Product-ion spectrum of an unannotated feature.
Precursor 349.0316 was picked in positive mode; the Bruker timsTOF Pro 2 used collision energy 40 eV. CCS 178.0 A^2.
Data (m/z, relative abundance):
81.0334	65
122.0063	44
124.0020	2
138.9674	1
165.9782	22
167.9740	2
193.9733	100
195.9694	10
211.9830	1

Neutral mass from [M+H]+: 349.0316 - 1.0073 = 348.0243 Da.
Taking C15H12N2O4S2 from the 140 candidates at 10 ppm (+1.4 ppm error, RDBE 11).
Candidate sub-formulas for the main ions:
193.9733 C8H4NOS2+, loss of C7H9NO3
165.9782 C7H4NS2+, loss of C8H9NO4
81.0334 C5H5O+, loss of C10H8N2O3S2
Fragment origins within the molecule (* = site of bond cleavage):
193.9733 *C(=O)c1csc(-c2cccs2)n1
165.9782 *c1csc(-c2cccs2)n1
81.0334 *Cc1ccco1
It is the C15H12N2O4S2 compound drawn as O=C(COC(=O)c1csc(-c2cccs2)n1)NCc1ccco1.
